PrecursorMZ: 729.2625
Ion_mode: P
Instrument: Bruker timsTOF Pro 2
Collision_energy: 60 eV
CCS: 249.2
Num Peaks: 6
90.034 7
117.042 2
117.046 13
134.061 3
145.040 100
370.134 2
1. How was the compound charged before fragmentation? [2M+H]+
2. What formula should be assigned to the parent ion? C36H33N12O6+
3. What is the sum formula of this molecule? C18H16N6O3
4. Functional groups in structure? amide; benzene ring
5. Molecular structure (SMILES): CNC(=O)C1CN(C(=O)c2cccc(-n3cnnn3)c2)c2ccccc2O1
